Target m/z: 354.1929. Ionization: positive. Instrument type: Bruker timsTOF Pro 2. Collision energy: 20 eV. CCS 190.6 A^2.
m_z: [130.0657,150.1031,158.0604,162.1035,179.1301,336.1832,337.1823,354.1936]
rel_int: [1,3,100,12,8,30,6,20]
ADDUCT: [M+H]+
FORMULA: C19H23N5O2
SMILES: Cc1nnc(C2CC(O)C(CNC(=O)c3ccc4ccn(C)c4c3)C2)[nH]1
